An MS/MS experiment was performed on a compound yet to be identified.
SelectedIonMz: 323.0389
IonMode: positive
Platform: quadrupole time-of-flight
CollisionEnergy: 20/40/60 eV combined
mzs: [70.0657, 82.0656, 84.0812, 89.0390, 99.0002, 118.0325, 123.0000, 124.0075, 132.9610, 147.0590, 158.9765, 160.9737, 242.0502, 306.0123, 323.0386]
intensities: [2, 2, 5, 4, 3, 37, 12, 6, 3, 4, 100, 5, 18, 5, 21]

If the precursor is [M+H]+, then M = 323.0389 - 1.0073 = 322.0316 Da.
Accurate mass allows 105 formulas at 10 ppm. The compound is C12H16Cl2N2O2S (+2.1 ppm, 5 rings plus double bonds).
Taking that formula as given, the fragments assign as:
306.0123 C12H14Cl2NO2S+, loss of ammonia (H3N)
158.9765 C7H5Cl2+, loss of C5H12N2O2S
124.0075 C7H5Cl+, loss of C5H12ClN2O2S
123.0000 C7H4Cl+, loss of C5H13ClN2O2S
118.0325 C4H8NOS+, loss of C8H9Cl2NO
Substructure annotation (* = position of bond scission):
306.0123 *CC1CCCN1S(=O)(=O)Cc1cc(Cl)cc(Cl)c1
158.9765 *Cc1cc(Cl)cc(Cl)c1
Note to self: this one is NCC1CCCN1S(=O)(=O)Cc1cc(Cl)cc(Cl)c1, C12H16Cl2N2O2S.
